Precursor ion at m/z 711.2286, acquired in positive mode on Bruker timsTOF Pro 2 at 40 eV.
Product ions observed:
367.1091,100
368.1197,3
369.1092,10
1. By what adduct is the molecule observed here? [2M+Na]+
2. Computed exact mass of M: 344.1195
3. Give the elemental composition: C18H20N2O3S
4. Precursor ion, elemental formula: C36H40N4NaO6S2+
